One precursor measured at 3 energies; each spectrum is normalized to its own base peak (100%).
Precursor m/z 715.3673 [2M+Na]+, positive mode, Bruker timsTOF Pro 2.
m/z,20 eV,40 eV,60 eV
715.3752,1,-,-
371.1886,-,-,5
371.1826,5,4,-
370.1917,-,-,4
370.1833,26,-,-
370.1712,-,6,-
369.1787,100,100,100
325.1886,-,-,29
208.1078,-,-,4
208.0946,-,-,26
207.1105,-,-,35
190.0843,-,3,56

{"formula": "C19H26N2O4", "smiles": "C1(=O)CCCCCCN1CC(=O)NC(C(=O)O)c1cc(C)cc(C)c1"}
